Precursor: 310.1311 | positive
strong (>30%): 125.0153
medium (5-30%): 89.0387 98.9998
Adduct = [M+NH4]+
Formula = C15H17ClN2O2
Precursor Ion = C15H21ClN3O2+
Groups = amide; lactam; benzene ring; aryl chloride
Smiles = CN1C(=O)CCCC1C(=O)N1CCc2cc(Cl)ccc21
Instrument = Bruker timsTOF Pro 2
Collision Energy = 60 eV
Ccs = 240.3
